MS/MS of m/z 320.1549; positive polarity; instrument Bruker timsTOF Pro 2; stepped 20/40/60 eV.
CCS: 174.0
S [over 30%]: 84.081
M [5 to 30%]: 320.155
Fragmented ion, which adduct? [M+H]+. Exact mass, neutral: 319.1467. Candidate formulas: C10H24F2N3O4P (+1.2 ppm), C15H21N5OS (+3.0 ppm), C7H17F4N9O (-5.0 ppm), C12H25N5OS2 (-7.6 ppm); 32 CHNOPSFCl formulas within 10 ppm. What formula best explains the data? C15H21N5OS. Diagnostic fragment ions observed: 84.081 = tetrahydropyridinium (piperidine type). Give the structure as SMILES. CC(CNC(=O)c1ncn(C2CCCNC2)n1)c1ccsc1.
